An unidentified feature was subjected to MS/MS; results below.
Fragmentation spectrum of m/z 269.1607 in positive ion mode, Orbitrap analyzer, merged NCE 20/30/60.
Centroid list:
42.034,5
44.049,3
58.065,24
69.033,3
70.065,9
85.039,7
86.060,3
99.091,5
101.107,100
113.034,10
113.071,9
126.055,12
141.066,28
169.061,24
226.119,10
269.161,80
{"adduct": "[M+H]+", "neutral_mass": "268.1535", "precursor_ion": "C12H21N4O3+", "fragments": "169.061 C7H9N2O3+; 141.066 C6H9N2O2+; 126.055 C6H8NO2+; 101.107 C5H13N2+; 58.065 C3H8N+", "formula": "C12H20N4O3", "rdbe": "5", "groups": "amide; imide; tertiary amine; urea; piperazine", "smiles": "O=C(CCCN1C(=O)CNC1=O)N1CCN(C)CC1"}
